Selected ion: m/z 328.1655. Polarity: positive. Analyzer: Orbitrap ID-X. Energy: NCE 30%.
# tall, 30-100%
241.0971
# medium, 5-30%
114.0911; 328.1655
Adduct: [M+H]+
Neutral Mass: 327.1583
Candidate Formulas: C18H21N3O3 (-0.2 ppm), C16H23F2N3S (+0.5 ppm), C11H21N9OS (-2.3 ppm), C13H22ClN7O (+2.4 ppm), C13H24F3N3OS (-3.0 ppm); 17 CHNOPSFCl formulas within 5 ppm
Formula: C18H21N3O3
Precursor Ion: C18H22N3O3+
Groups: amide, tertiary amine, benzene ring, pyridine, morpholine
Smiles: O=C(Nc1ccccc1)c1ccc(=O)n(CCN2CCOCC2)c1
Name: 1-[2-(MORPHOLIN-4-YL)ETHYL]-6-OXO-N-PHENYL-1,6-DIHYDROPYRIDINE-3-CARBOXAMIDE
